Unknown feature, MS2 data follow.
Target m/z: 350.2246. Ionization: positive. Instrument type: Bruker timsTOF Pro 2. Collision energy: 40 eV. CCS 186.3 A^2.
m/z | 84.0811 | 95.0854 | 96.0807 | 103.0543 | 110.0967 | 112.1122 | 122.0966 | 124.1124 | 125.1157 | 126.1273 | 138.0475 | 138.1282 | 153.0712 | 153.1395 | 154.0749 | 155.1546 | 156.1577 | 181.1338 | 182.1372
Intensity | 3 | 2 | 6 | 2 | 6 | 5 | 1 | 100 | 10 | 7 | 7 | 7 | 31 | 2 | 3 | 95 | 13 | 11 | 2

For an [M+H]+ ion, the uncharged species has mass 350.2246 - 1.0073 = 349.2173 Da.
Mass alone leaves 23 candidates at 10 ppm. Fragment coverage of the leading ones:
C16H29F2N3O3 -1.1 ppm, 79%
C19H28FN3O2 +2.2 ppm, 88%
C22H27N3O +5.5 ppm, 76%
C12H25F2N9O +6.6 ppm, 87%
Highest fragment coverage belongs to C19H28FN3O2, which deviates by +2.2 ppm and has RDBE 7.
Can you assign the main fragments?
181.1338 C10H17N2O+, loss of C9H12FNO
155.1546 C9H19N2+, loss of C10H10FNO2
153.0712 C9H10FO+, loss of C10H19N3O
138.1282 C9H16N+, loss of C10H13FN2O2
126.1273 C8H16N+, loss of C11H13FN2O2
124.1124 C8H14N+, loss of C11H15FN2O2
112.1122 C7H14N+, loss of C12H15FN2O2
110.0967 C7H12N+, loss of C12H17FN2O2
96.0807 C6H10N+, loss of C13H19FN2O2
Which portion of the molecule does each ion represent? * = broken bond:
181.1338 *C(=O)N1CCCC1C1CCCN1C
155.1546 *N1CCCC1C1CCCN1C
153.0712 *C(C)c1cc(F)ccc1OC
138.1282 *CCCC(*)C1CCCN1C
Everything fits COc1ccc(F)cc1C(C)NC(=O)N1CCCC1C1CCCN1C, a C19H28FN3O2 molecule.
